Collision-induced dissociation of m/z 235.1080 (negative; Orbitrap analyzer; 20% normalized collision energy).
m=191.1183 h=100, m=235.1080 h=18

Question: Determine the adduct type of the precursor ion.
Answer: [M-H]-
Question: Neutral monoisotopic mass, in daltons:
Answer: 236.1161
Question: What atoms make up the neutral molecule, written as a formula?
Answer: C12H16N2O3
Question: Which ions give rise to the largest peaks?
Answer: 191.1183 C11H15N2O-
Question: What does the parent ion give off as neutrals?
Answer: CO2 (carbon dioxide) to 191.1183
Question: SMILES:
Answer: OC(=O)c1ccc(C(=O)NCC(C)(C)C)nc1
